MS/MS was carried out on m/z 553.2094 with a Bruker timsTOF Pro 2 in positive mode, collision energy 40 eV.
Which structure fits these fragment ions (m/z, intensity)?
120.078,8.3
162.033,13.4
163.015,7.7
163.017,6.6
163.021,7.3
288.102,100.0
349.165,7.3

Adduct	[2M+Na]+
Formula	C14H16FNO3
Fragments	120.078 C6H11NNa+
Groups	carboxylic acid; amide; benzene ring; aryl fluoride
Smiles	O=C(NC1(C(=O)O)CCCCC1)c1ccccc1F
